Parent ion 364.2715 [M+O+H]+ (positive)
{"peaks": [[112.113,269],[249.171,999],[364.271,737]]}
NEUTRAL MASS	347.2685
FORMULA	C19H33N5O
PRECURSOR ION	C19H34N5O2+
RDBE	6
NAME	2-{3-[(azepan-1-yl)methyl]piperidin-1-yl}-N-(1,3-dimethyl-1H-pyrazol-5-yl)acetamide
SMILES	Cc1cc(NC(=O)CN2CCCC(CN3CCCCCC3)C2)n(C)n1
INSTRUMENT	Bruker timsTOF Pro 2
COLLISION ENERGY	20 eV
CCS	195.2
